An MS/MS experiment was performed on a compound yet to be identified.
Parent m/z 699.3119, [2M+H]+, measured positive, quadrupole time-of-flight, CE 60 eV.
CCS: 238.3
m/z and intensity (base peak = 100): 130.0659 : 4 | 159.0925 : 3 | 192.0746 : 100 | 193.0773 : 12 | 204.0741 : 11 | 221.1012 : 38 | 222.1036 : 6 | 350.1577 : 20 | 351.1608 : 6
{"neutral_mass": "349.1514", "precursor_ion": "C34H37F6N10+", "fragments": "350.1577 C17H19F3N5+, 221.1012 C8H12F3N4+, 192.0746 C7H9F3N3+", "formula": "C17H18F3N5", "rdbe": "10", "groups": "secondary amine, nitrile, benzene ring, trifluoromethyl", "smiles": "CC(NCc1nnc2n1CCCC2C(F)(F)F)c1ccc(C#N)cc1", "name": "4-[1-({[8-(trifluoromethyl)-5H,6H,7H,8H-[1,2,4]triazolo[4,3-a]pyridin-3-yl]methyl}amino)ethyl]benzonitrile"}
